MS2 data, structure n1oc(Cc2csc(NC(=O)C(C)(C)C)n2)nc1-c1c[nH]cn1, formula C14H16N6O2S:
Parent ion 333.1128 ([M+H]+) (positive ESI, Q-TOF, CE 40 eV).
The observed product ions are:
82.0405 7% / 109.0511 100% / 110.0458 2% / 113.0170 23% / 141.0118 4% / 197.0744 2%
